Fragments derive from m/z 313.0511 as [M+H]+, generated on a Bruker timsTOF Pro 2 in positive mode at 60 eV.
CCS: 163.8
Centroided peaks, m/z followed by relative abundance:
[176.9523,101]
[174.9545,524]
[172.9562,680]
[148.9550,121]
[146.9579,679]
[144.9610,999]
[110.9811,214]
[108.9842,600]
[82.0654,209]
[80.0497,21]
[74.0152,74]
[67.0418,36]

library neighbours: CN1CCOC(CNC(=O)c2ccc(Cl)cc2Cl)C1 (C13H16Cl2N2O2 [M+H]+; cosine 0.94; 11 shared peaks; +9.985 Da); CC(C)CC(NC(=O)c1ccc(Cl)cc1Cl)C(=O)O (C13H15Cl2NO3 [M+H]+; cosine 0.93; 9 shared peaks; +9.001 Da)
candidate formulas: C8H11F2N4O5P (+1.0 ppm), C11H17ClO6S (+1.2 ppm), C11H15Cl2FN2O3 (-1.8 ppm), C14H14Cl2N2O2 (+1.9 ppm); 91 CHNOPSFCl formulas within 10 ppm
formula: C14H14Cl2N2O2
groups: amide; benzene ring; aryl chloride
smiles: Cc1noc(C)c1CCNC(=O)c1c(Cl)cccc1Cl
name: 2,6-dichloro-N-[2-(3,5-dimethyl-1,2-oxazol-4-yl)ethyl]benzamide
